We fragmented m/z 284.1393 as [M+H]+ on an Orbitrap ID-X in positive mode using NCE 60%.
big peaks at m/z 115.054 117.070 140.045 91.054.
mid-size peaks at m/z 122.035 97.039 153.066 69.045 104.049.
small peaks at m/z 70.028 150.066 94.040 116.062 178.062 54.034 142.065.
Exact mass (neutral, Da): 283.1321. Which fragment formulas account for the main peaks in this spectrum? 153.066 C7H9N2O2+, 140.045 C5H6N3O2+, 122.035 C5H4N3O+, 117.070 C9H9+, 115.054 C9H7+, 104.049 C7H6N+, 97.039 C4H5N2O+, 91.054 C7H7+. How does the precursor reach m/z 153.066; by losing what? C9H9N. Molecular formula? C16H17N3O2. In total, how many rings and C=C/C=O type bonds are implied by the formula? 10. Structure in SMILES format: c1nc(NC2(c3ccccc3)CC2)ncc1C(=O)OCC.
